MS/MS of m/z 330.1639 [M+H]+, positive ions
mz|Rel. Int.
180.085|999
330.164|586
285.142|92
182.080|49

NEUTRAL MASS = 329.1562
CANDIDATE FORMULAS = C18H23N3OS (+1.3 ppm), C17H28ClNOS (-4.2 ppm), C18H20FN3O2 (+8.1 ppm); 40 CHNOPSFCl formulas within 10 ppm
FORMULA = C18H23N3OS
NAME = 2-phenyl-2-{[3-(4,5,6,7-tetrahydro-1,3-benzothiazol-2-yl)propyl]amino}acetamide
SMILES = NC(=O)C(NCCCc1nc2c(s1)CCCC2)c1ccccc1
INSTRUMENT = Bruker timsTOF Pro 2
COLLISION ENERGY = 20 eV
CCS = 178.0
